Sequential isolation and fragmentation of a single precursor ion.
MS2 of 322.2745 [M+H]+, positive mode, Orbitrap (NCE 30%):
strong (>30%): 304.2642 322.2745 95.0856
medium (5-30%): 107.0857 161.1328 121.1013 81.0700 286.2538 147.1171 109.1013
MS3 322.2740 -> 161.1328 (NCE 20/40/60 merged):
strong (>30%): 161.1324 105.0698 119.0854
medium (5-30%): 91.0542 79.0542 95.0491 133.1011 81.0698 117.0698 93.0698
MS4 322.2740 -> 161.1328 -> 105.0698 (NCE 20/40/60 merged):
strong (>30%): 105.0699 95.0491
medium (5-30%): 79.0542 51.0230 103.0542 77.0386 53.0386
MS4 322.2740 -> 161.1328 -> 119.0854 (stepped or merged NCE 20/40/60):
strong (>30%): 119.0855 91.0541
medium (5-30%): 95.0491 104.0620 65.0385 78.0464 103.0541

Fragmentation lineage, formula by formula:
C20H36NO2+ -(C8H19NO2)-> C12H17+ -(C4H8)-> C8H9+
C20H36NO2+ -(C8H19NO2)-> C12H17+ -(C3H6)-> C9H11+
- Candidate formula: C20H35NO2
- Which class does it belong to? Organic oxygen compounds > Organooxygen compounds
- What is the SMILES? C=C1CCC2C(CN)C(C3(C)CCC(O)CC3CO)CCC12C
- What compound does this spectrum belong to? rosiptor
